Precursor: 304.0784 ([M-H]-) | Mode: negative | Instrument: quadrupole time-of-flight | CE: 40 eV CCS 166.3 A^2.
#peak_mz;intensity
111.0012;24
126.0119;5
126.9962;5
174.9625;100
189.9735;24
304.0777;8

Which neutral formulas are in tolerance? C13H20ClNO3S (+1.4 ppm), C9H10F3N7O2 (+2.8 ppm), C9H13F2N7OS (-4.5 ppm), C8H20FN3O4S2 (-7.4 ppm), C14H15N3O3S (+7.4 ppm); 51 CHNOPSFCl formulas within 10 ppm
Which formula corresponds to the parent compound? C13H20ClNO3S
Exercise: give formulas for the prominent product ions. 189.9735 C6H5ClNO2S-, 174.9625 C6H4ClO2S-, 111.0012 C6H4Cl-
Which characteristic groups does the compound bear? alcohol, sulfonamide, benzene ring, aryl chloride
Propose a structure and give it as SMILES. CC(C)(C)C(CCO)NS(=O)(=O)c1cccc(Cl)c1
Common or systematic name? 3-chloro-N-(1-hydroxy-4,4-dimethylpentan-3-yl)benzene-1-sulfonamide
